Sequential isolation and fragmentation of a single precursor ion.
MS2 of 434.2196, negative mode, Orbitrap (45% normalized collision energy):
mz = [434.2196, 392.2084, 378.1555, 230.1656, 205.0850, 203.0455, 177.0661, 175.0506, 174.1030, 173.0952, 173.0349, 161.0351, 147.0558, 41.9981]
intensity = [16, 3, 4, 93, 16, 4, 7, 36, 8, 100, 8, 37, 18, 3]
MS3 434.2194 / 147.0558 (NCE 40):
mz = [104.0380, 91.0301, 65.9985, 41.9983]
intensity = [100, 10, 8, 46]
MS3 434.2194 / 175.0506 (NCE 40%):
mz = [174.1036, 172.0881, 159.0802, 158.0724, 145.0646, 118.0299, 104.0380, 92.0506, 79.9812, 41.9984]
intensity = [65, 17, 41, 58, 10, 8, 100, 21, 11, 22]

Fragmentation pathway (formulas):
C24H28N5O3-, minus C16H21N3O2 gives C8H7N2O-
C24H28N5O3-, minus C15H21N3O gives C9H7N2O2-
- Adduct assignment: [M-H]-
- Give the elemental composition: C24H29N5O3
- Write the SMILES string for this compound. CC(C)c1cc(C(=O)Nc2ccc3c(c2)OCC(=O)N3C)c2c(C)nn(C(C)(C)C)c2n1
